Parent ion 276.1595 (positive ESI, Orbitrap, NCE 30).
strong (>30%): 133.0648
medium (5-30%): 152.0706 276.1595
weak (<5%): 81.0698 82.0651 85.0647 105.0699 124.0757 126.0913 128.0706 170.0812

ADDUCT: [M+H]+
NEUTRAL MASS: 275.1521
FORMULA: C16H21NO3
PRECURSOR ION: C16H22NO3+
FRAGMENTS: 170.0812 C8H12NO3+; 152.0706 C8H10NO2+; 133.0648 C9H9O+; 82.0651 C5H8N+
GROUPS: carboxylic acid; amide; benzene ring; piperidine
SMILES: Cc1cccc(C(=O)N2CCC(CC(=O)O)CC2)c1C
